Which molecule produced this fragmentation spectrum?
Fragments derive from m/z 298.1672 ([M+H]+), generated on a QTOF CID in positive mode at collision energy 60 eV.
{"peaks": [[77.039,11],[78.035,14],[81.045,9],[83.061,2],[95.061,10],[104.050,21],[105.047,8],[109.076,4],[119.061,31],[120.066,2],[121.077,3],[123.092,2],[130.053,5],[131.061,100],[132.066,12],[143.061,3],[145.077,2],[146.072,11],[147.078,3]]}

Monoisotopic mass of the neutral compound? 297.1590
Fragment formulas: 146.072 C8H8N3+, 131.061 C8H7N2+, 119.061 C7H7N2+, 104.050 C7H6N+, 78.035 C5H4N+
What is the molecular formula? C16H19N5O
Assigned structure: n1ccn(C)c1C1OCCC1NCc1cccc2nccn12
Record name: (2S,3S)-N-({imidazo[1,2-a]pyridin-5-yl}methyl)-2-(1-methyl-1H-imidazol-2-yl)oxolan-3-amine
